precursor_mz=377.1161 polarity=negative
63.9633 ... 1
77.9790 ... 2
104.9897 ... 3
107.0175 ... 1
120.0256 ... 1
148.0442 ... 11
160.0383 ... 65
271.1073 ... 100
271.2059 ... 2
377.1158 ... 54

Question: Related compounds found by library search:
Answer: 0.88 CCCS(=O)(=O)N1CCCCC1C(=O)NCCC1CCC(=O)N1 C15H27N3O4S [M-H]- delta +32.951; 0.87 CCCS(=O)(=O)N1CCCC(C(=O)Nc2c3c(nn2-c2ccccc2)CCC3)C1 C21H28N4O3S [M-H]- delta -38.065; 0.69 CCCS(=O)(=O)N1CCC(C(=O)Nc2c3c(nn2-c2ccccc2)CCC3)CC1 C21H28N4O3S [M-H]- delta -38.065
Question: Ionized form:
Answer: [M-H]-
Question: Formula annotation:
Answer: C16H21F3N2O3S
Question: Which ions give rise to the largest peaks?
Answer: 271.1073 C13H14F3N2O-, 160.0383 C7H5F3N-, 148.0442 C5H10NO2S-
Question: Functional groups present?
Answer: amide, sulfonamide, benzene ring, piperidine, trifluoromethyl
Question: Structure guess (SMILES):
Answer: CCCS(=O)(=O)N1CCCC(C(=O)Nc2cccc(C(F)(F)F)c2)C1
Question: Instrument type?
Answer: Bruker timsTOF Pro 2
Question: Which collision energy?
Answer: stepped 20/40/60 eV
Question: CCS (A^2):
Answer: 178.9
